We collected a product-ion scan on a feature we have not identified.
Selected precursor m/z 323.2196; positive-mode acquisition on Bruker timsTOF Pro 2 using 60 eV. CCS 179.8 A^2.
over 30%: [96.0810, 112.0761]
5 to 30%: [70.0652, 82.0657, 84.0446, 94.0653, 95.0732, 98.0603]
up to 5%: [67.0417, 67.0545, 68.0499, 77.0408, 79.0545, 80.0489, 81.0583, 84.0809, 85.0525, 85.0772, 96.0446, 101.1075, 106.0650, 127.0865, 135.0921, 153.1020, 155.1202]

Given [M+H]+, one obtains M = 323.2196 - 1.0073 = 322.2123 Da.
We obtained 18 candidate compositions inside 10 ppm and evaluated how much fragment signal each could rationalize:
C15H26N6O2 +1.9 ppm, 99%
C10H24F2N10 -9.4 ppm, 97%
C13H25F3N6 +9.4 ppm, 97%
Fragment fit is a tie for C15H26N6O2 and C10H24F2N10. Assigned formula C15H26N6O2 (+1.9 ppm, RDBE 6).
Main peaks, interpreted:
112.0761 C6H10NO+, loss of C9H17N5O
98.0603 C5H8NO+, loss of C10H19N5O
96.0810 C6H10N+, loss of C9H17N5O2
95.0732 C6H9N+, loss of C9H18N5O2
84.0446 C4H6NO+, loss of C11H21N5O
82.0657 C5H8N+, loss of C10H19N5O2
70.0652 C4H8N+, loss of C11H19N5O2; pyrrolinium (proline/pyrrolidine immonium)
All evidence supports C15H26N6O2 with the connectivity CN1CCN(C(=O)CCN2CCC(O)(Cn3ccnn3)C2)CC1.
